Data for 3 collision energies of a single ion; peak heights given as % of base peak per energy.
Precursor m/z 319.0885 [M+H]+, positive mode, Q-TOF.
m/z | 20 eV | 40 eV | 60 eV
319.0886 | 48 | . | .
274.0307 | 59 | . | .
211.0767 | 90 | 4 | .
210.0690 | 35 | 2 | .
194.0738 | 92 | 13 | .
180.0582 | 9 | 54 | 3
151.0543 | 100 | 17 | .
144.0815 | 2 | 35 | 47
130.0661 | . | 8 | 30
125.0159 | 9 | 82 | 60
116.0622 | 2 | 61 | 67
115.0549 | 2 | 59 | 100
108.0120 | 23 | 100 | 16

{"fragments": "274.0307 C11H13ClNO3S+; 210.0690 C11H13ClNO+; 194.0738 C11H13ClN+; 180.0582 C10H11ClN+; 144.0815 C10H10N+; 130.0661 C9H8N+; 125.0159 C7H6Cl+; 116.0622 C9H8+", "formula": "C13H19ClN2O3S", "smiles": "CC1C(c2cccc(Cl)c2)OCCN1S(=O)(=O)N(C)C"}
